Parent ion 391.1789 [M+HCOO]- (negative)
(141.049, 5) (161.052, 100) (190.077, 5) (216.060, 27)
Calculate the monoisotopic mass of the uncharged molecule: 346.1805. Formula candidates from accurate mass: C18H23FN4O2 (+0.6 ppm), C15H27ClF4N2 (+2.3 ppm), C12H25F3N4O4 (-6.0 ppm); 42 CHNOPSFCl formulas within 10 ppm. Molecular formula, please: C18H23FN4O2. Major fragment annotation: 216.060 C11H7FN3O-, 190.077 C10H9FN3-, 161.052 C9H6FN2-. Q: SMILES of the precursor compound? COC1CCCCC1NC(=O)NCc1ccc(-n2ccnc2)c(F)c1. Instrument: Bruker timsTOF Pro 2. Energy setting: 40 eV. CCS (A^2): 200.0.
